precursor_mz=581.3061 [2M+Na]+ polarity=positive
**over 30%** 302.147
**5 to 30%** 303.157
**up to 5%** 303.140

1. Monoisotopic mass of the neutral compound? 279.1583
2. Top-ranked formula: C14H21N3O3
3. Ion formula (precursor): C28H42N6NaO6+
4. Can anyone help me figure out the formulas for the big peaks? 302.147 C14H21N3NaO3+
5. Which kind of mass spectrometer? Bruker timsTOF Pro 2
6. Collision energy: 20/40/60 eV combined
7. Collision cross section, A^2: 243.8
